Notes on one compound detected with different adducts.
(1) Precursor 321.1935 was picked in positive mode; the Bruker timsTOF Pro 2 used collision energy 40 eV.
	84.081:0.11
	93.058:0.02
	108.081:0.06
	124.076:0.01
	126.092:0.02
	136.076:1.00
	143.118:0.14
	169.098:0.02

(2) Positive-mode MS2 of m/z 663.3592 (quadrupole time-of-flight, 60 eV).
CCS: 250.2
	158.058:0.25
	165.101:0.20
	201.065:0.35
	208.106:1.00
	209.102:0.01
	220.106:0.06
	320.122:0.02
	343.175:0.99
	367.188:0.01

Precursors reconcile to 320.1862 from 321.1935 as [M+H]+, 320.1850 from 663.3592 as [2M+Na]+.
So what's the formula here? C16H24N4O3
Q: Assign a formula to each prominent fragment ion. from the [M+H]+ precursor, 143.118 C7H15N2O+, 136.076 C8H10NO+, 108.081 C7H10N+, 84.081 C5H10N+
What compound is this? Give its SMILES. CC(=O)NC1CCCN(C(=O)NCc2c(C)cc(C)[nH]c2=O)C1
